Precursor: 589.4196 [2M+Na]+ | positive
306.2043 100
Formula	C16H29NO3
Fragments	306.2043 C16H29NNaO3+
Instrument	Bruker timsTOF Pro 2
Collision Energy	40 eV
Ccs	240.9
